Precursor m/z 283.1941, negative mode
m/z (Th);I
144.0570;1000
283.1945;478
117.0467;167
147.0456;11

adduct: [M-H]-
neutral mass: 284.2001
candidate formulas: C14H25FN4O (+0.5 ppm), C11H26F2N4O2 (-3.5 ppm), C17H24N4 (+4.5 ppm), C16H28O4 (+9.2 ppm); 7 CHNOPSFCl formulas within 10 ppm
formula: C17H24N4
smiles: CC1(C)CC(Nc2ncnc3ccccc23)CC(C)(C)N1
instrument: Bruker timsTOF Pro 2
collision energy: 40 eV
ccs: 175.7
